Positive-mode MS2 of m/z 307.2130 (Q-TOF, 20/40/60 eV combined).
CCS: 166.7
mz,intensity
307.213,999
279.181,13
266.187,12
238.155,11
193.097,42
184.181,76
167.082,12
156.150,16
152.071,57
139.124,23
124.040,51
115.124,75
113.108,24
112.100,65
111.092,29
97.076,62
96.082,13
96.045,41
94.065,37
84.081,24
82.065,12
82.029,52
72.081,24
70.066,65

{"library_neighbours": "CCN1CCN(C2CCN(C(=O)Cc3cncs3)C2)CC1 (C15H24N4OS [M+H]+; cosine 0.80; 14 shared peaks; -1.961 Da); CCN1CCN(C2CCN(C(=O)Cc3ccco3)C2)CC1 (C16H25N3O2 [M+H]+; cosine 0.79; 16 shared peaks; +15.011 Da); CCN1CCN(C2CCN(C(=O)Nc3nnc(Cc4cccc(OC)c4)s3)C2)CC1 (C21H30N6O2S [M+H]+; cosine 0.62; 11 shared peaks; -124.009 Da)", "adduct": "[M+H]+", "neutral_mass": "306.2056", "formula": "C16H26N4O2", "fragments": "184.181 C10H22N3+, 152.071 C8H10NO2+, 124.040 C6H6NO2+, 115.124 C6H15N2+, 112.100 C6H12N2+, 97.076 C5H9N2+, 82.029 C4H4NO+, 70.066 C4H8N+", "diagnostic_ions": "70.066 = pyrrolinium (proline/pyrrolidine immonium)", "groups": "amide, tertiary amine, piperazine, pyrrolidine", "smiles": "CCN1CCN(C2CCN(C(=O)Cc3cc(C)no3)C2)CC1"}
